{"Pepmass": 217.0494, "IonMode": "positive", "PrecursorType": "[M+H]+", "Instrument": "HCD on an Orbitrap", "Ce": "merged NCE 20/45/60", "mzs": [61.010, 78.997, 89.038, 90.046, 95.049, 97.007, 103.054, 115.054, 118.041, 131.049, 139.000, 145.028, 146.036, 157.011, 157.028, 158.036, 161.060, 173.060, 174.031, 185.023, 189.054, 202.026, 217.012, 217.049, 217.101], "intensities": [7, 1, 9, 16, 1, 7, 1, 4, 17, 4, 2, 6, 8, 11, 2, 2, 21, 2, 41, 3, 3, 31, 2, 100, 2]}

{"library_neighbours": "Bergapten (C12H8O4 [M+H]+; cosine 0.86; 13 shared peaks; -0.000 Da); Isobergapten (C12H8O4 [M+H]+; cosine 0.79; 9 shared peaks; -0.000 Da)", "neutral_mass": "216.0423", "formula": "C12H8O4", "fragments": "202.026 C11H6O4+; 174.031 C10H6O3+", "class": "Coumarins and derivatives / Furanocoumarins", "groups": "methoxy, benzene ring, furan", "name": "methoxsalen", "smiles": "COc1c2occc2cc2ccc(=O)oc12"}
